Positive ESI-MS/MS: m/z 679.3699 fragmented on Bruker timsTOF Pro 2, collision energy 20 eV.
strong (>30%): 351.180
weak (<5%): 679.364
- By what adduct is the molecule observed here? [2M+H]+
- Which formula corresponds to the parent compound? C17H21N7O
- State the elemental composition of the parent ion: C34H43N14O2+
- Count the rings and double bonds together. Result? 11
